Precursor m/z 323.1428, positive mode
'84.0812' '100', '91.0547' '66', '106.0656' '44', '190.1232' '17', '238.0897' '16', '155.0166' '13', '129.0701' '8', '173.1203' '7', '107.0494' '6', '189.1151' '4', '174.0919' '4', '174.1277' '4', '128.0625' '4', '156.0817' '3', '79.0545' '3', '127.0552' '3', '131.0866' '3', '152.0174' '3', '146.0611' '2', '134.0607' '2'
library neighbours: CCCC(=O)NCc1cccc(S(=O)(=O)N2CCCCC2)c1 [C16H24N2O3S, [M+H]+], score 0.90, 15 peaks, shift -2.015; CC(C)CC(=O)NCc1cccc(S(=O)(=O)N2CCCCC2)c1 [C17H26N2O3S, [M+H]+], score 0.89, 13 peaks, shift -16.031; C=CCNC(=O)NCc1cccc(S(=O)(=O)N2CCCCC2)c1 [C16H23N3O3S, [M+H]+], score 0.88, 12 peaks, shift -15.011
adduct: [M+H]+
formula: C16H22N2O3S
smiles: O=C(NCc1cccc(S(=O)(=O)N2CCCCC2)c1)C1CC1
name: N-{[3-(piperidine-1-sulfonyl)phenyl]methyl}cyclopropanecarboxamide
instrument: Bruker timsTOF Pro 2
collision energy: 40 eV
ccs: 166.5
